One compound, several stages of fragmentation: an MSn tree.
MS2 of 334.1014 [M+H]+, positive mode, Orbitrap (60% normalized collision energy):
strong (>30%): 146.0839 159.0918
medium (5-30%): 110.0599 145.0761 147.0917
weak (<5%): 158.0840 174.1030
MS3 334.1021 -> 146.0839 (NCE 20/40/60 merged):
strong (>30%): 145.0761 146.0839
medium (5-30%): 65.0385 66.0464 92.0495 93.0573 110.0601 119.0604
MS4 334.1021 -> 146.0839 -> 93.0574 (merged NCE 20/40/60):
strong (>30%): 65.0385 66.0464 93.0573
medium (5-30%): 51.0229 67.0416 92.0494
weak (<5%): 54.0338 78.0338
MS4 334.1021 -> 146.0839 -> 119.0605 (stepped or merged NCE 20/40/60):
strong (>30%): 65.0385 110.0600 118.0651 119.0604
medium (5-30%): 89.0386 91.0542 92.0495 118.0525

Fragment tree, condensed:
C16H17FN3O2S+ -(C7H7FNO2S)-> C9H10N2+ -(C3H3N)-> C6H7N+
C16H17FN3O2S+ -(C7H7FNO2S)-> C9H10N2+ -(C2H3)-> C7H7N2+
Q: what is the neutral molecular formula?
C16H16FN3O2S
Structure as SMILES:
Cc1ccn2cc(CCNS(=O)(=O)c3ccc(F)cc3)nc2c1
